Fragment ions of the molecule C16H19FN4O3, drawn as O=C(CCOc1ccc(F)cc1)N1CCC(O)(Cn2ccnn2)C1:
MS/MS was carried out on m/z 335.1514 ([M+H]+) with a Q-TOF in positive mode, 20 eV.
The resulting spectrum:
[
335.1518 [100%]
169.1089 [84%]
100.0759 [31%]
82.0651 [19%]
167.0510 [19%]
141.1025 [17%]
223.1196 [14%]
154.0868 [12%]
125.0401 [11%]
195.1128 [10%]
236.1074 [6%]
252.1031 [6%]
229.0555 [6%]
307.1465 [6%]
126.0560 [5%]
140.0708 [3%]
124.0765 [3%]
86.0609 [2%]
170.1061 [2%]
98.0243 [2%]
]
